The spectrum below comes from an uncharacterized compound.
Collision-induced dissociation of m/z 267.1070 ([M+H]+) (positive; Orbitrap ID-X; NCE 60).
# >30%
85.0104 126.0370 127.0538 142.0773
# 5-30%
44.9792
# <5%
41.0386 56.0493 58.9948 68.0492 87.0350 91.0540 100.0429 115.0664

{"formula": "C12H15FN4S", "smiles": "CCc1ncnc(NCc2sc(C)nc2C)c1F"}
